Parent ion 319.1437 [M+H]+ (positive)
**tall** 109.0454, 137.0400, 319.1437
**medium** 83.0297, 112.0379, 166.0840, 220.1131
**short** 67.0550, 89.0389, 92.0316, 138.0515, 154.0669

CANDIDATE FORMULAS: C15H18F4N2O (+2.8 ppm), C14H24Cl2N4 (-4.3 ppm), C18H17F3N2 (+6.4 ppm), C11H25F2N2O2PS (+6.9 ppm); 45 CHNOPSFCl formulas within 10 ppm
FORMULA: C15H18F4N2O
FRAGMENTS: 220.1131 C13H15FNO+; 166.0840 C7H11F3N+; 137.0400 C8H6FO+; 112.0379 C3H5F3N+; 92.0316 C3H4F2N+
GROUPS: amide, tertiary amine, benzene ring, piperidine, trifluoromethyl, aryl fluoride
SMILES: Cc1ccc(F)cc1C(=O)NC1CCN(CC(F)(F)F)CC1
INSTRUMENT: Bruker timsTOF Pro 2
COLLISION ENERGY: 20/40/60 eV combined
